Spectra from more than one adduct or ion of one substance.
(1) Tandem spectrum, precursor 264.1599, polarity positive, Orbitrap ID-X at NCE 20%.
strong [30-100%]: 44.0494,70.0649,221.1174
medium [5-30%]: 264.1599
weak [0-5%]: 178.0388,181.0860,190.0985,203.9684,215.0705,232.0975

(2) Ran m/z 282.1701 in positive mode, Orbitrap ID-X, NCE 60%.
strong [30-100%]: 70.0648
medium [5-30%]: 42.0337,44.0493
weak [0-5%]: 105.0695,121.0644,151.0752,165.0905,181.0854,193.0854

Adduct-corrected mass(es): 281.1632 from 264.1599 as [M+H-H2O]+; 281.1628 from 282.1701 as [M+H]+.
Q: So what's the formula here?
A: C15H23NO4
Q: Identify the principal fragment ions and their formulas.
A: from the [M+H-H2O]+ precursor, 221.1174 C13H17O3+; 181.0860 C10H13O3+; 70.0649 C4H8N+; 44.0494 C2H6N+
Q: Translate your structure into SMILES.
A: COc1cc(OC)c(C2CCN(C)CC2O)c(OC)c1
